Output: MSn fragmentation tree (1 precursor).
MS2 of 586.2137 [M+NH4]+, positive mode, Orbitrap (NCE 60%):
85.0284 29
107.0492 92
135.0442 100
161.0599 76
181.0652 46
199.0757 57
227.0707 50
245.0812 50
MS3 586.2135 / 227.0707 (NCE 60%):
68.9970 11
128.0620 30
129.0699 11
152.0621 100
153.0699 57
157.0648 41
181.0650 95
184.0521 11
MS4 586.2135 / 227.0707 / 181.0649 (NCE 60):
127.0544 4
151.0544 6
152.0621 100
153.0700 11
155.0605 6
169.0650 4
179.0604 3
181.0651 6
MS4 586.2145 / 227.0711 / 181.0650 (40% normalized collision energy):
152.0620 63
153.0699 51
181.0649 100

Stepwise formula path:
C26H36NO14+, minus C12H25NO11 gives C14H11O3+, minus CH2O2 gives C13H9O+
C26H36NO14+, minus C12H25NO11 gives C14H11O3+, minus CH2O2 gives C13H9O+
{"formula": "C26H32O14", "smiles": "OCC1OC(Oc2cc(O)cc(C=Cc3ccc(OC4OC(CO)C(O)C(O)C4O)cc3O)c2)C(O)C(O)C1O", "name": "Mulberroside A", "main_genus": "Morus"}
